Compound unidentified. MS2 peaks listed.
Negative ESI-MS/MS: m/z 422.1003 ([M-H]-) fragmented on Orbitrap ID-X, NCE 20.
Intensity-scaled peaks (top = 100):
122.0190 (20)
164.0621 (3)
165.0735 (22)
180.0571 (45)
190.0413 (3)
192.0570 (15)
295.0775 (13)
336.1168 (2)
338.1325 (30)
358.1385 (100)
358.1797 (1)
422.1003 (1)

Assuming [M-H]-, subtracting the adduct gives 422.1003 + 1.0073 = 423.1076 Da for the neutral.
Of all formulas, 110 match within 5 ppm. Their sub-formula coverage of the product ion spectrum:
C13H23FN7O2PS2 -0.1 ppm, 99%
C22H21N3O2S2 +0.1 ppm, 91%
C14H17N9O5S +0.6 ppm, 99%
C15H26F4NO2PS2 -0.7 ppm, 98%
C19H22FN3O3S2 -2.6 ppm, 99%
Both C19H22FN3O3S2 and C14H17N9O5S account for the product ions equally. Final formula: C19H22FN3O3S2 (-2.6 ppm, RDBE 10).
Identify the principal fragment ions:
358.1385 C19H21FN3OS-, loss of sulfur dioxide (O2S)
338.1325 C19H20N3OS-, loss of FHO2S
Fragment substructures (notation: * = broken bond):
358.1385 *N(C)c1cc(F)c(NC(=O)Cc2ccc(SC(C)C)cc2)cc1N(*)C
These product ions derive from CC(C)Sc1ccc(CC(=O)Nc2cc3c(cc2F)N(C)S(=O)(=O)N3C)cc1, molecular formula C19H22FN3O3S2.
